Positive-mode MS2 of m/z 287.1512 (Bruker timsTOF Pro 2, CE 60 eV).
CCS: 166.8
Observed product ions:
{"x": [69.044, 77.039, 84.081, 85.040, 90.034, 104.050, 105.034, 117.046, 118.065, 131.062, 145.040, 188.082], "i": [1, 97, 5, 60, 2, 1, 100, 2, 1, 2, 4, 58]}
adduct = [M+H]+
fragments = 188.082 C10H10N3O+; 145.040 C8H5N2O+; 85.040 C3H5N2O+; 84.081 C5H10N+; 77.039 C6H5+
diagnostic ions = 77.039 = phenyl
formula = C15H18N4O2
groups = amide, aniline nitrogen, benzene ring, pyrrolidine
smiles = CN(CC(=O)N1CCCC1)c1noc(-c2ccccc2)n1
